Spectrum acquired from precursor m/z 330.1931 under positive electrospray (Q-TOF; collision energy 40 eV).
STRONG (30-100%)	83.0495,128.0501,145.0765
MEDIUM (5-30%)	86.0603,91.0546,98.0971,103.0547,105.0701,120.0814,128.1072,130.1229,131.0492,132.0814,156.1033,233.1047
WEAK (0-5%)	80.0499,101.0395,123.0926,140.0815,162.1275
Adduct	[M+H]+
Formula	C17H23N5O2
Smiles	n1nncn1C(Cc1ccccc1)C(=O)N(CC)CC1CCOC1
Name	N-ethyl-N-[(oxolan-3-yl)methyl]-3-phenyl-2-(1H-1,2,3,4-tetrazol-1-yl)propanamide
